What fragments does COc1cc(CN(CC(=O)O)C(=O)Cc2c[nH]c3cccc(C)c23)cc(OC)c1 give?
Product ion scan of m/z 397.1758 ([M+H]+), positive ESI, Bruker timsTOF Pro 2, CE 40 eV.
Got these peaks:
-----
{294.1490, 17}
{280.1323, 4}
{279.1251, 3}
{158.0965, 4}
{156.0810, 4}
{151.0758, 87}
{144.0813, 100}
{121.0654, 6}
{91.0547, 4}
-----
